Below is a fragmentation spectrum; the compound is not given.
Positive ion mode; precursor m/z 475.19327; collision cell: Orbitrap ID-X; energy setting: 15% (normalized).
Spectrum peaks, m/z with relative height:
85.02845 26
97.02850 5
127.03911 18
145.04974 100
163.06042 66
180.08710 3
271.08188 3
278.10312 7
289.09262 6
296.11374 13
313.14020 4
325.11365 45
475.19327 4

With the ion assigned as [M+NH4]+, the free molecule has mass 475.19327 - 18.0338 = 457.1594.
Even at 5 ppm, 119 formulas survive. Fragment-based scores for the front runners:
C19H31ClF2NO5P -0.4 ppm, 95%
C17H27F3N3O6P +1.1 ppm, 94%
C16H24ClN9O5 +1.2 ppm, 100%
C15H24N9O6P +1.6 ppm, 100%
C20H27NO11 +2.3 ppm, 100%
Coverage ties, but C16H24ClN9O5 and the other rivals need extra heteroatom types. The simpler C20H27NO11 is right (+2.3 ppm; RDBE 8).
Working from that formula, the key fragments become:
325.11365 C12H21O10+, loss of C8H10N2O
163.06042 C6H11O5+, loss of C14H20N2O6
145.04974 C6H9O4+, loss of C14H22N2O7
127.03911 C6H7O3+, loss of C14H24N2O8
85.02845 C4H5O2+, loss of C16H26N2O9
Annotation: N#CC(OC1OC(COC2OC(CO)C(O)C(O)C2O)C(O)C(O)C1O)c1ccccc1, C20H27NO11
Natural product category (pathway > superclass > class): Amino acids and Peptides / Amino acid glycosides / Cyanogenic glycosides
